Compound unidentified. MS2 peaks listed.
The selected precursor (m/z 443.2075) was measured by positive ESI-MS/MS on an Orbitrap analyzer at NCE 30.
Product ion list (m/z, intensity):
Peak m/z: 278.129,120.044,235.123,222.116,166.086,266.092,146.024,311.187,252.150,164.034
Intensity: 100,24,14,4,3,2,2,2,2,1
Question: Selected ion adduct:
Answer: [M+H]+
Question: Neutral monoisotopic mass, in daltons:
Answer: 442.2005
Question: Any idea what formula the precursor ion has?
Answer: C26H27N4O3+
Question: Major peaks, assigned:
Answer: 278.129 C17H16N3O+; 235.123 C16H15N2+; 222.116 C15H14N2+; 166.086 C9H12NO2+; 120.044 C7H6NO+
Question: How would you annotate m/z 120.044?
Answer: C7H6NO+
Question: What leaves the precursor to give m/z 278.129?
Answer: C9H11NO2
Question: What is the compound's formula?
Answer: C26H26N4O3
Question: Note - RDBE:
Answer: 16
Question: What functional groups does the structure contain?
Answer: ester, urea, benzene ring, pyridine, indole
Question: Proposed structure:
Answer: CCOC(=O)c1ccccc1NC(=O)NCC(c1cccnc1)c1cn(C)c2ccccc12
Question: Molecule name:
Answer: ETHYL 2-({[2-(1-METHYL-1H-INDOL-3-YL)-2-(PYRIDIN-3-YL)ETHYL]CARBAMOYL}AMINO)BENZOATE
